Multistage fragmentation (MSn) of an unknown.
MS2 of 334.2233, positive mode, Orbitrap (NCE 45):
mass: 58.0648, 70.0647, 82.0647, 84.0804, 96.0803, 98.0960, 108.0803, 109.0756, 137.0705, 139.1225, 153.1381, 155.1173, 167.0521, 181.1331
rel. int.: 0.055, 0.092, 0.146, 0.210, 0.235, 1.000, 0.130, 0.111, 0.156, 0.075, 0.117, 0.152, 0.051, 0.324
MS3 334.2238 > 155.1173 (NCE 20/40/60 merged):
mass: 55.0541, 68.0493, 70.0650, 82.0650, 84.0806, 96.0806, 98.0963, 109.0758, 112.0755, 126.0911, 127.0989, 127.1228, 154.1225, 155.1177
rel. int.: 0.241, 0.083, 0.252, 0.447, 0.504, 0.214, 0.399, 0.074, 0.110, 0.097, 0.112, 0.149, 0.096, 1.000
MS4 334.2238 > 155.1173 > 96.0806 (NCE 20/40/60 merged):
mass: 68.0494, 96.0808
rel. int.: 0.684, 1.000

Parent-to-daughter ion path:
C17H28N5O2+ -(C9H13N3O)-> C8H15N2O+ -(C2H5NO)-> C6H10N+
Q: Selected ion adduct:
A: [M+H]+
Q: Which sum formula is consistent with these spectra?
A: C17H27N5O2
Q: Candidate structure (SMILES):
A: CCN1CCCC(N2CC(NC(=O)Cc3cc(C)nn3C)C2)C1=O
